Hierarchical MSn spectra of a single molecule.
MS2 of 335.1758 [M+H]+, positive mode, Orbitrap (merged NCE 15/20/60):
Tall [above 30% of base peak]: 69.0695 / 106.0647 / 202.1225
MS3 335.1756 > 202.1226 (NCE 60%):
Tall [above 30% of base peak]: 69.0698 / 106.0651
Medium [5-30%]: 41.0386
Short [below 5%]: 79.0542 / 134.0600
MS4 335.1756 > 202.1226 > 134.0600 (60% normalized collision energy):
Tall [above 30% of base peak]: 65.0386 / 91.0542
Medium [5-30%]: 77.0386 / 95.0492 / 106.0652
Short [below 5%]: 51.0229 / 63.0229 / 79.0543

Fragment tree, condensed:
C21H23N2O2+ -(C8H7NO)-> C13H16NO+ -(C5H8)-> C8H8NO+
1. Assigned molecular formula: C21H22N2O2
2. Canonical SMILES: N#CCc1ccc(OCc2cccc(NC(=O)C3CCCC3)c2)cc1
